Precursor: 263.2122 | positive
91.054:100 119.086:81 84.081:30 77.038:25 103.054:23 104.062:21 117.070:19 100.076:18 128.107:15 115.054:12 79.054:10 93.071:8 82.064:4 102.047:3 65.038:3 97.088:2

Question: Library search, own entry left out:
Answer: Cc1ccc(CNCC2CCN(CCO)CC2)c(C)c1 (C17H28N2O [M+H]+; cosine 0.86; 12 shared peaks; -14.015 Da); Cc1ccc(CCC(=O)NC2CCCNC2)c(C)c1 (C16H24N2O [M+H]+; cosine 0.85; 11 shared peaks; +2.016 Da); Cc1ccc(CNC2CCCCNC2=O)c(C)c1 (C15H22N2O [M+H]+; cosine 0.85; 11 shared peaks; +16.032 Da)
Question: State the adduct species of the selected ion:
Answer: [M+H]+
Question: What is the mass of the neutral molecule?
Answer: 262.2045
Question: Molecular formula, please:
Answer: C16H26N2O
Question: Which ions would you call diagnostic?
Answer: 91.054 = benzyl/tropylium; 84.081 = tetrahydropyridinium (piperidine type); 77.038 = phenyl
Question: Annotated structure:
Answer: Cc1ccc(CNC2CCCN(CCO)C2)c(C)c1
Question: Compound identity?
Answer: 2-(3-{[(2,4-dimethylphenyl)methyl]amino}piperidin-1-yl)ethan-1-ol
Question: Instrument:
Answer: Bruker timsTOF Pro 2
Question: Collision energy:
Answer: 60 eV
Question: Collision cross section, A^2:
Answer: 160.1
